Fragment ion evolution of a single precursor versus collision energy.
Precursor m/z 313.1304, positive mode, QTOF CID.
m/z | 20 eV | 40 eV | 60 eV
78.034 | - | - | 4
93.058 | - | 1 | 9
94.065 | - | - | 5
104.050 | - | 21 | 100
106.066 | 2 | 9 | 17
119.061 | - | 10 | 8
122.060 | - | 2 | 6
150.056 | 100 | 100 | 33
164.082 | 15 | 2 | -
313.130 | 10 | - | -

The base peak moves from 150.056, C8H8NO2+, at the lowest energy to 104.050, C7H6N+, at the highest.
Adduct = [M+H]+
Fragments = 164.082 C8H10N3O+, 150.056 C8H8NO2+, 106.066 C7H8N+, 104.050 C7H6N+
Formula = C16H16N4O3
Smiles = O=C(NC(Cc1ccncc1)C(=O)O)c1ccnc(C2CC2)n1
